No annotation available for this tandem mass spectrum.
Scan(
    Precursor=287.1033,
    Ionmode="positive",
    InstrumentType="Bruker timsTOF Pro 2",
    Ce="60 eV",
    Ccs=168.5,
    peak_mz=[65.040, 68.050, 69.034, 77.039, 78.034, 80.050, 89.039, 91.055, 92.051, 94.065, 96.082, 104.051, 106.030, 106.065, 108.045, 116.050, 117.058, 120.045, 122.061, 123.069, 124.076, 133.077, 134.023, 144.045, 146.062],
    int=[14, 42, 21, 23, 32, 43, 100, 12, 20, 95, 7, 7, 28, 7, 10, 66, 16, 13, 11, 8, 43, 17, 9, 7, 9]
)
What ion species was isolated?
[M+H]+
Exact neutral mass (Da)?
286.0954
Major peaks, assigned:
124.076 C7H10NO+; 116.050 C8H6N+; 106.030 C6H4NO+; 94.065 C6H8N+; 89.039 C7H5+; 80.050 C5H6N+; 78.034 C5H4N+; 68.050 C4H6N+
Class-specific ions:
77.039 = phenyl
Which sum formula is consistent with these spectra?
C15H14N2O4
RDB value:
10
Annotated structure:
Cc1nc(C2CC2)oc1C(=O)Nc1cccc2c1OCO2
What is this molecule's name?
N-(1,3-dioxaindan-4-yl)-2-cyclopropyl-4-methyl-1,3-oxazole-5-carboxamide
